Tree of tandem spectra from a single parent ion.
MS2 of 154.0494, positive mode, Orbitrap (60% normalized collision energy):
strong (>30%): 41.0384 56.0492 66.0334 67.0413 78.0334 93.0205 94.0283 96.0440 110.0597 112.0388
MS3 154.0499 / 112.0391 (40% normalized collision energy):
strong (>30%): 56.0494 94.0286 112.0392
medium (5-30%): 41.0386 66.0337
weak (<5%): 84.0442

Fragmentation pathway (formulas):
C7H8NO3+, minus C2H2O gives C5H6NO2+
{"adduct": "[M+H]+", "formula": "C7H7NO3", "name": "1-Methyl-6-oxo-1,6-dihydropyridine-2-carboxylic acid", "smiles": "Cn1c(C(=O)O)cccc1=O"}
